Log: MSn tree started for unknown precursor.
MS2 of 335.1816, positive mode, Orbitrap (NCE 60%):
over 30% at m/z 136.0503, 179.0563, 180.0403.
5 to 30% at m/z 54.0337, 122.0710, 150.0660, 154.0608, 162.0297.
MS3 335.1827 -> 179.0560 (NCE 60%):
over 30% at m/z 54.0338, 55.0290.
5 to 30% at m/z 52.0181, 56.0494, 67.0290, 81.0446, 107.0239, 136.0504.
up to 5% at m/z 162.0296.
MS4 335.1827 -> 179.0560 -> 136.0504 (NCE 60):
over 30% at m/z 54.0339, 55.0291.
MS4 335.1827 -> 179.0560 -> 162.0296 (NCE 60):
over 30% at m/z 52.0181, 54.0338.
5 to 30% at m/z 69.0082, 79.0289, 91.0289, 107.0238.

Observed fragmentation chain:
C15H23N6O3+ -(C8H16N2O)-> C7H7N4O2+ -(CHNO)-> C6H6N3O+
C15H23N6O3+ -(C8H16N2O)-> C7H7N4O2+ -(H3N)-> C7H4N3O2+
ADDUCT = [M+H]+
FORMULA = C15H22N6O3
SMILES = c1(CN2CCNC(=O)C2)nc2c(c(=O)[nH]c(=O)n2CCCC)n1C
